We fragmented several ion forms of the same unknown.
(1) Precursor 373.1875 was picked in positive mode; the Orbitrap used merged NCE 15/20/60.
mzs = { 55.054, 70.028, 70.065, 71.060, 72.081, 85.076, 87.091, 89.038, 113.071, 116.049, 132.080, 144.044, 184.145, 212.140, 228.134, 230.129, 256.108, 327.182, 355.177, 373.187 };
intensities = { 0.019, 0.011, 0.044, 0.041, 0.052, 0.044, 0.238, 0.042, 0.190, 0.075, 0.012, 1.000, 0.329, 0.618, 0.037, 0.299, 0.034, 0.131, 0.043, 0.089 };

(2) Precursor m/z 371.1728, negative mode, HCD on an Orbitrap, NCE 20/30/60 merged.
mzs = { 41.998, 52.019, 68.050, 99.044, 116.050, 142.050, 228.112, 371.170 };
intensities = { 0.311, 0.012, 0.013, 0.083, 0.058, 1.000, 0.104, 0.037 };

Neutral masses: 372.1802 from 373.1875 as [M+H]+; 372.1801 from 371.1728 as [M-H]-.
formula	C19H24N4O4
fragments	from the [M-H]- precursor, 41.998 CNO-
smiles	CC(C)C(NC(=O)N1CCN(C(=O)c2cc3ccccc3[nH]2)CC1)C(=O)O
